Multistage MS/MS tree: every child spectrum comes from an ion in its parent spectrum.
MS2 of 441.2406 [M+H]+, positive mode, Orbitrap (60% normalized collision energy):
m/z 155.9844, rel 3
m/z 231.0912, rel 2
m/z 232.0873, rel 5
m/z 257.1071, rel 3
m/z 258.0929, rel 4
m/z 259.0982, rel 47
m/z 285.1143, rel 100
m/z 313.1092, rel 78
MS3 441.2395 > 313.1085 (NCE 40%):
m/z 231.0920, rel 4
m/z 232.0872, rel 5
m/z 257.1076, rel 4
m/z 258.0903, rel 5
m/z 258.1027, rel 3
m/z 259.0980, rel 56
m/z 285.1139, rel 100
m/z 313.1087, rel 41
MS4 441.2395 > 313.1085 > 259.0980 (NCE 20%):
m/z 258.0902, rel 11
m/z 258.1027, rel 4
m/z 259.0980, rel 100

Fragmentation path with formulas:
C26H29N6O+ -(C7H16N2)-> C19H13N4O+
Anyone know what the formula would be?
C26H28N6O
So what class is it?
Organoheterocyclic compounds > Benzopyrazoles > Indazoles
Best-matching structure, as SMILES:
c1nc(-c2cc(-c3cccc4[nH]ccc34)cc3[nH]ncc23)oc1CN1CCN(C(C)C)CC1
Name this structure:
nemiralisib
